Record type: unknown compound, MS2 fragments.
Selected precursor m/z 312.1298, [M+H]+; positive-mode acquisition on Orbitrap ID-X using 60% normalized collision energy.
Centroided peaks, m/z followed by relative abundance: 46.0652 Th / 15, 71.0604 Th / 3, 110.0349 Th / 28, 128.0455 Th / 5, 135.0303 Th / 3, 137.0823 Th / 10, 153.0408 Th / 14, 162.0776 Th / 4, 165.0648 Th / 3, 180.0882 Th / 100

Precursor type [M+H]+; M(neutral) = 312.1298 - 1.0073 = 311.1225 Da.
16 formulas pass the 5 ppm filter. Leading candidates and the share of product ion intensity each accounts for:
C12H25NO4S2 +0.1 ppm, 73%
C12H17N5O5 -1.4 ppm, 100%
C13H18FN5OS +2.9 ppm, 90%
C13H21N5S2 -4.2 ppm, 75%
C11H20F2N3O3P +4.8 ppm, 81%
Assigned: C12H17N5O5; ppm error -1.4; rings + double bonds 7.
Explained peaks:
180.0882 C7H10N5O+, loss of an anhydropentose (C5H8O4)
162.0776 C7H8N5+, loss of C5H10O5
135.0303 C5H3N4O+, loss of C7H15NO4
46.0652 C2H8N+, loss of C10H10N4O5
Fragment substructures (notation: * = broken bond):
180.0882 *n1cnc2c(=O)nc(N(C)C)[nH]c21
135.0303 *c1nc(=O)c2ncn(*)c2[nH]1
Annotated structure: N,N-Dimethylguanosine (C12H17N5O5), CN(C)c1nc(=O)c2ncn(C3OC(CO)C(O)C3O)c2[nH]1
Predicted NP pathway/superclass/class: Carbohydrates > Nucleosides > Purine nucleos(t)ides
Which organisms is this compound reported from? Lactobacillus acidophilus
